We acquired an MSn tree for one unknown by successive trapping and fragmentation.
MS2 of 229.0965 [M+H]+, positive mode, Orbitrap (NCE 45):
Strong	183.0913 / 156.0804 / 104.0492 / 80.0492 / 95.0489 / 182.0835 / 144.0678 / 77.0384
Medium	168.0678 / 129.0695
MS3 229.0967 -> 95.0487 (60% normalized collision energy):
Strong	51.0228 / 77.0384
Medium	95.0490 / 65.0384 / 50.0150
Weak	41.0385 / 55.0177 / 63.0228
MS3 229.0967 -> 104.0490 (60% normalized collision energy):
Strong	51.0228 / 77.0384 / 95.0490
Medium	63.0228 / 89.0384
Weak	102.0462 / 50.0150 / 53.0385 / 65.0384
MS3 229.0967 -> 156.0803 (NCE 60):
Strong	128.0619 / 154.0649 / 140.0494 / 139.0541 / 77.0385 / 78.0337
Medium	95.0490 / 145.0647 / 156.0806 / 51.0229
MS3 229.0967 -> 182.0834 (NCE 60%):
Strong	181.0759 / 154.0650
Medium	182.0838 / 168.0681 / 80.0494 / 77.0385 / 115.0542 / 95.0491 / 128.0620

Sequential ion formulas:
C13H13N2O2+ -(C2H3NO2)-> C11H10N+
C13H13N2O2+ -(CH3O2)-> C12H10N2+
So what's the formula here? C13H12N2O2. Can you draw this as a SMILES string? O=C(O)C1CC1c1cnn(-c2ccccc2)c1.
